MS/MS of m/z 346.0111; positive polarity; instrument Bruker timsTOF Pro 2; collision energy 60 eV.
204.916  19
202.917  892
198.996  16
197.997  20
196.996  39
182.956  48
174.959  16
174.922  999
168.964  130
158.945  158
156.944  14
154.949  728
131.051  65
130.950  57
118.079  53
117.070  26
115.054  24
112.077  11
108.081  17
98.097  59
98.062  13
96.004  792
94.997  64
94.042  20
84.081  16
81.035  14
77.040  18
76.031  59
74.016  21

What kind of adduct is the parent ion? [M+H]+
neutral_monoisotopic_mass: 345.0034
Assigned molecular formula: C13H16BrNO3S
Which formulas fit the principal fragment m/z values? 202.917 C6H4BrOS+; 174.922 C5H4BrS+; 154.949 C6H4Br+; 98.097 C6H12N+; 96.004 C5H4S+; 94.997 C5H3S+; 76.031 C6H4+
Canonical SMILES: CC(C)(C(=O)NC1CC1)S(=O)(=O)c1ccc(Br)cc1
